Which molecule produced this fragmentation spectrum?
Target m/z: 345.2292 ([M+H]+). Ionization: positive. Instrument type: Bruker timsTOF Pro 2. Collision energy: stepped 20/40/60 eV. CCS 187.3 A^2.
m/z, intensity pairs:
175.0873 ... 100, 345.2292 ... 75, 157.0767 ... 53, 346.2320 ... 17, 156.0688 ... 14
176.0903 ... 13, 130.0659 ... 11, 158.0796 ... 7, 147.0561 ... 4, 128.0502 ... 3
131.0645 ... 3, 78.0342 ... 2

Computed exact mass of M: 344.2212. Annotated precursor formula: C19H29N4O2+. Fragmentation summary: 175.0873 C10H11N2O+; 157.0767 C10H9N2+; 156.0688 C10H8N2+; 147.0561 C8H7N2O+; 130.0659 C9H8N+. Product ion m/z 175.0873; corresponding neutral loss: C9H18N2O. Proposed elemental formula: C19H28N4O2. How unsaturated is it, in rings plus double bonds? 8. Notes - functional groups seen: amide; lactam; aniline nitrogen; pyridine; pyrrolidine. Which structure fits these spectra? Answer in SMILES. O=C(NCCCN1CCCCCC1=O)c1cccnc1N1CCCC1.
